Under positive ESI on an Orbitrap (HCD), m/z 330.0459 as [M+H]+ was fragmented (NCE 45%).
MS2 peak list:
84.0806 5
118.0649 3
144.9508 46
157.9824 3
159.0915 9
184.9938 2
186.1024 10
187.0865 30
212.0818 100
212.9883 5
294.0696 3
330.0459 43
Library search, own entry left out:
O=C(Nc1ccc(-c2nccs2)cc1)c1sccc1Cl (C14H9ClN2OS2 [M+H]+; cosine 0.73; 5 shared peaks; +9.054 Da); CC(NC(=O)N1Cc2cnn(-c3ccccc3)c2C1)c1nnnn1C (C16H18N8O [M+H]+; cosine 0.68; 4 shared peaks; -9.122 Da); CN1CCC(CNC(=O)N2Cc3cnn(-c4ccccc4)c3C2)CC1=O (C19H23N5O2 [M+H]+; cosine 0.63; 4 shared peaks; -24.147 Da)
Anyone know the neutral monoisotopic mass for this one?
329.0390
Anyone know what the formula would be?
C16H12ClN3OS
Which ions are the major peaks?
212.0818 C12H10N3O+; 186.1024 C11H12N3+; 144.9508 C5H2ClOS+
Assigned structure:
Cc1ccc(-c2ncc(NC(=O)c3ccc(Cl)s3)cn2)cc1
Assigned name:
5-chloro-N-[2-(4-methylphenyl)pyrimidin-5-yl]thiophene-2-carboxamide
